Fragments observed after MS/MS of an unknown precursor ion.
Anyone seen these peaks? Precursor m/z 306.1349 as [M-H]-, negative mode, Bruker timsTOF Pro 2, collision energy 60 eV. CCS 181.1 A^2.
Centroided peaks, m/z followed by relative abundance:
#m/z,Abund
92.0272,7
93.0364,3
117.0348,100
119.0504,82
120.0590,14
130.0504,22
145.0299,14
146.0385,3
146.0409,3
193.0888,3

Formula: C16H21NO5
Rdbe: 7
Smiles: CCOc1ccc(CCC(=O)N2CCOCC2C(=O)O)cc1
